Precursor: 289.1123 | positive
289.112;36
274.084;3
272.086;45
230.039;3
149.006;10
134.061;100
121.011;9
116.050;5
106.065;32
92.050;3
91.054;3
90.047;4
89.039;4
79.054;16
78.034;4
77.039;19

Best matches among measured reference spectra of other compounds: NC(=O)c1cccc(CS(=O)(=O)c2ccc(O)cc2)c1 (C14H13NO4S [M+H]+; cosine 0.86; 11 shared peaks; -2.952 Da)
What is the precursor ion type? [M+H]+
Anyone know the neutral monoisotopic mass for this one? 288.1045
So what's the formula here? C14H16N4OS
What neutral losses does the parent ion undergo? H3N (ammonia) to 272.086
Present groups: amide; thioether; benzene ring
Structural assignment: C=CCn1c(C)nnc1SCc1cccc(C(N)=O)c1
Which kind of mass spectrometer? Bruker timsTOF Pro 2
Collision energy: stepped 20/40/60 eV
Collision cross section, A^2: 157.6
